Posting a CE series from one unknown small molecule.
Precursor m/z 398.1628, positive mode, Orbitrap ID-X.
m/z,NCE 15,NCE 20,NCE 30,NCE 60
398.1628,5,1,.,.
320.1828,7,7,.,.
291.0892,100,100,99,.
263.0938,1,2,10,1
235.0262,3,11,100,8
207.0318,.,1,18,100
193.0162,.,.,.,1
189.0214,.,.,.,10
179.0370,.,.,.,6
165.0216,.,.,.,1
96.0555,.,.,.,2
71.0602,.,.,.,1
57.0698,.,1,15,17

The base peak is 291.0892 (C15H16ClN2O2+) when the collision energy is low and 207.0318 (C10H8ClN2O+) when it is high.
- Precursor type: [M+H]+
- Write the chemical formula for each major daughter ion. 291.0892 C15H16ClN2O2+; 263.0938 C14H16ClN2O+; 235.0262 C11H8ClN2O2+; 207.0318 C10H8ClN2O+; 189.0214 C10H6ClN2+; 57.0698 C4H9+
- Which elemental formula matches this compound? C22H24ClN3O2
- Top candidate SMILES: c1(Cl)ccc2c(c1)nc(CCC(=O)Nc1cccc(C)c1)c(=O)n2CC(C)C
